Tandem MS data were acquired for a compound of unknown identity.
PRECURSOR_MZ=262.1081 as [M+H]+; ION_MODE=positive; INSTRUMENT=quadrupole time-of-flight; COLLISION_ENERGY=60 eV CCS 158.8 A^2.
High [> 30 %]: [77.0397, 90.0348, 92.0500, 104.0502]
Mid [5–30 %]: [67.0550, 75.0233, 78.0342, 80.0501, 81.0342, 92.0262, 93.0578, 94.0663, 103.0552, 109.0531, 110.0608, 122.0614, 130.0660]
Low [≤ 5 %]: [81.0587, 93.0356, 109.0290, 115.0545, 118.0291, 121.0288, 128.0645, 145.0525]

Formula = C14H15NO4
Name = 2-[3-(cyclopent-3-ene-1-amido)phenoxy]acetic acid
Smiles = O=C(O)COc1cccc(NC(=O)C2CC=CC2)c1
